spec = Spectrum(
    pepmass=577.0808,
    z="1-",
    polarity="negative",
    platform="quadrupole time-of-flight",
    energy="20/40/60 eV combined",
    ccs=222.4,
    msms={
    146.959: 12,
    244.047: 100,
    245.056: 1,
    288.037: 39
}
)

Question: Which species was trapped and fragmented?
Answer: [2M-H]-
Question: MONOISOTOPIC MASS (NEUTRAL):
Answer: 289.0442
Question: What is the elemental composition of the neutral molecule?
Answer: C11H15NO4S2
Question: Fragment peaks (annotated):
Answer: 288.037 C11H14NO4S2-; 244.047 C10H14NO2S2-; 146.959 C4H3O2S2-
Question: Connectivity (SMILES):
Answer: CC1(C)CCN(S(=O)(=O)c2csc(C(=O)O)c2)C1
Question: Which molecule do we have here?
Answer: 4-[(3,3-dimethylpyrrolidin-1-yl)sulfonyl]thiophene-2-carboxylic acid
